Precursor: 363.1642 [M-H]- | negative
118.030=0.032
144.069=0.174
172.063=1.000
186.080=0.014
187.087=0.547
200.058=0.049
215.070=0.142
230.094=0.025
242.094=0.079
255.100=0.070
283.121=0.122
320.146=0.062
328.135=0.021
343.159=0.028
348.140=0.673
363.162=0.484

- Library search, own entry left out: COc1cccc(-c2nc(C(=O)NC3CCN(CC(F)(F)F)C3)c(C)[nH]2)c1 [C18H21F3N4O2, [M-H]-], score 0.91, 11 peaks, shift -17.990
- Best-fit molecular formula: C18H22F2N4O2
- Write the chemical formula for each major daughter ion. 348.140 C17H18F2N4O2-; 283.121 C15H15N4O2-; 242.094 C13H12N3O2-; 200.058 C11H8N2O2-; 187.087 C11H11N2O-; 172.063 C10H8N2O-; 144.069 C9H8N2-
- Structure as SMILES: COc1cccc(-c2nc(C(=O)NC3CCN(CC(F)F)C3)c(C)[nH]2)c1
- Instrument: Bruker timsTOF Pro 2
- Which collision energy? 40 eV
- Collision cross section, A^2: 199.0
